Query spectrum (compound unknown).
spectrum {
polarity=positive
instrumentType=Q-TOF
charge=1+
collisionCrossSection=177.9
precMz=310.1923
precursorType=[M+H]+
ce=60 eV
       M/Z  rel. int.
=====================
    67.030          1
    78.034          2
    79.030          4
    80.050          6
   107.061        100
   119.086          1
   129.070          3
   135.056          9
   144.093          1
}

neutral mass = 309.1841
formula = C19H23N3O
smiles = Cc1ccc(C2CCCN2C(=O)CCc2ncccn2)cc1C
